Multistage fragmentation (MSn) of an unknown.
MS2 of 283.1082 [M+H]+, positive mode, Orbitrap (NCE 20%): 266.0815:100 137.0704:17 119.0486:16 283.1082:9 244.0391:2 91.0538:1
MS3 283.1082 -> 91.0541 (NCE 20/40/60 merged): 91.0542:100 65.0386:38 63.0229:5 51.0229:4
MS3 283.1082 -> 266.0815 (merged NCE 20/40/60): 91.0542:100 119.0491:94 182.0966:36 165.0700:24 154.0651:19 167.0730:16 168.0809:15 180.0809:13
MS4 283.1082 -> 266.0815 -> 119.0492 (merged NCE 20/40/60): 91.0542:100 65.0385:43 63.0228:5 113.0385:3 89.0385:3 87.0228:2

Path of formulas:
C16H15N2O3+ -(C9H8N2O3)-> C7H7+
C16H15N2O3+ -(H3N)-> C16H12NO3+ -(C8H5NO2)-> C8H7O+
Suggest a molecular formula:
C16H14N2O3
Structure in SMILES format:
NC(=O)c1cccc(NC(=O)C2COc3ccccc32)c1
